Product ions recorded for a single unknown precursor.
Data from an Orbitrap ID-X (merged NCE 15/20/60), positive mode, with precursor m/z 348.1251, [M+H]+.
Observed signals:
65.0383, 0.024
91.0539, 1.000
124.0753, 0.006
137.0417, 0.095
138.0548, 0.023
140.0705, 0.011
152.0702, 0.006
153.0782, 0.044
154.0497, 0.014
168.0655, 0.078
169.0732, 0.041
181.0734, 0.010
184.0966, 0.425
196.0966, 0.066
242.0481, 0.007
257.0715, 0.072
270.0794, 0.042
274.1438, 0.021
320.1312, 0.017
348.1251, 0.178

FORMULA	C18H21NO4S
SMILES	COc1cc(NC(=O)CSCc2ccccc2)cc(OC)c1OC
